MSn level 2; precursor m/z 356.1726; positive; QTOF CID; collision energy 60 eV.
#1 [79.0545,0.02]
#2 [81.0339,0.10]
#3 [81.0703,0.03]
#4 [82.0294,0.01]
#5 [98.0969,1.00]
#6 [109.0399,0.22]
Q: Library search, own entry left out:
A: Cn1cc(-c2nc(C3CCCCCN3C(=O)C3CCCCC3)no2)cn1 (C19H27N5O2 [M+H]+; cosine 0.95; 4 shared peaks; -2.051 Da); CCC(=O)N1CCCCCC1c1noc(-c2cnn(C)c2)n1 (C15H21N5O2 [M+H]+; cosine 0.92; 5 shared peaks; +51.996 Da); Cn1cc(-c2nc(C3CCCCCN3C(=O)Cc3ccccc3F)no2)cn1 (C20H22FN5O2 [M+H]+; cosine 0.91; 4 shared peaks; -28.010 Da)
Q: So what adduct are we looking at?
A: [M+H]+
Q: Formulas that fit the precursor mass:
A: C18H21N5O3 (+2.5 ppm), C14H29NO7S (-3.2 ppm), C15H25ClF3N3O (+4.2 ppm), C17H25NO7 (+6.3 ppm); 45 CHNOPSFCl formulas within 10 ppm
Q: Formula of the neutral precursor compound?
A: C18H21N5O3
Q: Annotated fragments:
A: 109.0399 C5H5N2O+, 98.0969 C6H12N+, 81.0339 C5H5O+
Q: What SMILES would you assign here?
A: Cn1cc(-c2nc(C3CCCCCN3C(=O)Cc3ccoc3)no2)cn1
